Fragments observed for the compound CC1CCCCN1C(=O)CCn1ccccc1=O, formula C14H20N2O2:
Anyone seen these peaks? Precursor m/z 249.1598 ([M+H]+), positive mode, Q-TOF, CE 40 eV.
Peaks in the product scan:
Major, 30-100% at m/z 96.0450 [C5H6NO+]; 100.1127 [C6H14N+]; 154.1232 [C9H16NO+].
Moderate, 5-30% at m/z 78.0342 [C5H4N+]; 84.0450 [C4H6NO+]; 98.0970 [C6H12N+]; 150.0552 [C8H8NO2+].
Minor, 0-5% at m/z 83.0860 [C6H11+].
